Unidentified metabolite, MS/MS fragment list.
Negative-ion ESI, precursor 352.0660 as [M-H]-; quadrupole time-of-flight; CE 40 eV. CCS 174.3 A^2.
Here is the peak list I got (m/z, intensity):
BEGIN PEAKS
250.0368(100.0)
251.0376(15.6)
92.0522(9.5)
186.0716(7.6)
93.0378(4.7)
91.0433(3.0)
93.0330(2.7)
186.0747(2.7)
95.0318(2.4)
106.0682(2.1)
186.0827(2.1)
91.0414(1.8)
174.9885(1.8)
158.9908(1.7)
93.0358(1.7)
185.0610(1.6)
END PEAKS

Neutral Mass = 353.0733
Precursor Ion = C16H15FNO5S-
Fragments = 250.0368 C12H9FNO2S-; 91.0433 C6H5N-
Formula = C16H16FNO5S
Rdbe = 9
Groups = carboxylic acid; alcohol; aniline nitrogen; sulfonamide; benzene ring; aryl fluoride
Smiles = CC(O)CN(c1ccccc1)S(=O)(=O)c1ccc(F)c(C(=O)O)c1
